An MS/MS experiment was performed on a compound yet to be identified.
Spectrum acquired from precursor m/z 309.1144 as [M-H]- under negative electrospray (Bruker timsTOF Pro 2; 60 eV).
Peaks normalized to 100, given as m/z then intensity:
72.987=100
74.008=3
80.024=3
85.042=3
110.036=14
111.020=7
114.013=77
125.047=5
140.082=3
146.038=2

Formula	C12H18N6O2S
Name	1-[1-(3-tert-butyl-1,2,4-oxadiazol-5-yl)ethyl]-3-(5-methyl-1,3,4-thiadiazol-2-yl)urea
Smiles	Cc1nnc(NC(=O)NC(C)c2nc(C(C)(C)C)no2)s1
